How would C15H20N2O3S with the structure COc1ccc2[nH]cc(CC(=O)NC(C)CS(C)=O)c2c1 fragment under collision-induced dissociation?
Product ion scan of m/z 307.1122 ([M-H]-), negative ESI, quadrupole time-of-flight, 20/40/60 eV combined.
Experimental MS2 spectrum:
big peaks, 30-100%: 144.046	229.097	307.111. mid-size peaks, 5-30%: 145.053	203.083	228.089	243.115	244.120	244.125	292.089. small peaks, 0-5%: 146.061	172.043	226.077	228.094	243.110.
Ion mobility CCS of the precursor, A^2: 191.6
